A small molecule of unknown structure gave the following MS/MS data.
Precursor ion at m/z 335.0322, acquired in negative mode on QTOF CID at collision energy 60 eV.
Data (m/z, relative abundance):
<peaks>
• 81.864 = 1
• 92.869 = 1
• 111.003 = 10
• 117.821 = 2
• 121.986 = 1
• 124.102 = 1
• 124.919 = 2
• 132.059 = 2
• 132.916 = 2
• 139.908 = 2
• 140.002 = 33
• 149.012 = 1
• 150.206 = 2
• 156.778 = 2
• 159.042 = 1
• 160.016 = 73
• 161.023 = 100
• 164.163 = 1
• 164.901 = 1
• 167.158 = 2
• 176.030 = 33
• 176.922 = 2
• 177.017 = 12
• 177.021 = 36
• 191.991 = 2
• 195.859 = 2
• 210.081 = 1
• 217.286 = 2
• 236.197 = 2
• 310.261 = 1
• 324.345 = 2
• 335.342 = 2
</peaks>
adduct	[M-H]-
formula	C12H11F3N2O4S
smiles	Cc1noc(C)c1NS(=O)(=O)c1cc(O)cc(C(F)(F)F)c1
